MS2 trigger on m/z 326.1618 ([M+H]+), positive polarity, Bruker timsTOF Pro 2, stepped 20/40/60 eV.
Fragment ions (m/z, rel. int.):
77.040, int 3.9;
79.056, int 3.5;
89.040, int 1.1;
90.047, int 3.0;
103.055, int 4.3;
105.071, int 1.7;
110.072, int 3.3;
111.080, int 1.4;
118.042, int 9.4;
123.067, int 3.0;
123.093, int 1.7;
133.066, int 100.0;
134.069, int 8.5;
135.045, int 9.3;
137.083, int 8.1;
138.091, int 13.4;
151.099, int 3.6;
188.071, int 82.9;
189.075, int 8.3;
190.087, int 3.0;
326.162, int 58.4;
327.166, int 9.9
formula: C17H19N5O2
smiles: C(c1ncc(-c2ccc(OC)cc2)o1)N1CCn2c(C)nnc2C1
